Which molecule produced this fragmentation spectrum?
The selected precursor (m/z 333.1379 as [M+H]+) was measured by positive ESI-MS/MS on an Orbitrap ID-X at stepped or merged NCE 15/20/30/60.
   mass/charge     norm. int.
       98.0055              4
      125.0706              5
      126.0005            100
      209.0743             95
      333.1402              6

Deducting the [M+H]+ adduct from the precursor gives 333.1379 - 1.0073 = 332.1306 Da.
Note: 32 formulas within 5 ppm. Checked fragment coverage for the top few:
C16H20N4O2S -0.2 ppm, 100%
C15H22ClFN2O3 +1.0 ppm, 49%
C11H21ClN8S +2.4 ppm, 49%
C13H21FN4O3S -3.7 ppm, 100%
C9H17FN10OS +4.4 ppm, 100%
Candidate C16H20N4O2S preferred (-0.2 ppm, RDBE 9); candidates such as C13H21FN4O3S achieve the same coverage only with more heteroatom kinds.
Sub-formulas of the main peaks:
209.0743 C10H13N2OS+, loss of C6H8N2O
126.0005 C5H4NOS+, loss of C11H17N3O
125.0706 C6H9N2O+, loss of C10H12N2OS
98.0055 C4H4NS+, loss of C12H17N3O2
Substructures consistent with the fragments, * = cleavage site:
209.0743 *C1CCCN(C(=O)c2scnc2C)C1
126.0005 *C(=O)c1scnc1C
125.0706 *Oc1nc(C)cc(C)n1
98.0055 *c1scnc1C
The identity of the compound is Cc1cc(C)nc(OC2CCCN(C(=O)c3scnc3C)C2)n1, formula C16H20N4O2S.
